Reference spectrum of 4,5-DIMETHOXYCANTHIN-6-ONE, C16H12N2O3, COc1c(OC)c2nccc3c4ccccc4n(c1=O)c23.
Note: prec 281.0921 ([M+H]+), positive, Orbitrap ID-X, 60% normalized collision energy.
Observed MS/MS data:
{"Mz": [167.0602, 168.0681, 180.0681, 181.0756, 182.0473, 182.0837, 185.0707, 192.0678, 208.0629, 213.0655, 220.0630, 237.0655, 249.0655, 251.0447, 263.0447, 265.0605],
 "height": [0.27, 0.03, 0.03, 0.03, 0.12, 0.05, 1.00, 0.94, 0.04, 0.76, 0.17, 0.85, 0.12, 0.36, 0.18, 0.49]}
